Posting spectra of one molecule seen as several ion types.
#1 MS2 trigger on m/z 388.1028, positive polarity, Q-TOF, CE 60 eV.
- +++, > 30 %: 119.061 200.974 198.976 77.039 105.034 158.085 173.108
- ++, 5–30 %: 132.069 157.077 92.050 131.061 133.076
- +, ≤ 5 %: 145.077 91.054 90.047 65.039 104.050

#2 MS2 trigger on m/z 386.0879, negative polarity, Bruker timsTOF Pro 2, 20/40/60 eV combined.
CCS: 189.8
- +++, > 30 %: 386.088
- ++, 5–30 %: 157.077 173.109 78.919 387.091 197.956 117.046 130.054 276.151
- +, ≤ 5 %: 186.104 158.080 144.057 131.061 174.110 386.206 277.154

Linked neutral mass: 387.0955 from 388.1028 as [M+H]+, 387.0952 from 386.0879 as [M-H]-
formula: C19H22BrN3O
fragments: from the [M-H]- precursor, 197.956 C7H5BrNO-; 173.109 C11H13N2-; 157.077 C10H9N2-; 117.046 C7H5N2-; 78.919 Br-
smiles: c1cccc2nc(C(NCc3ccc(OC)c(Br)c3)C(C)C)[nH]c12
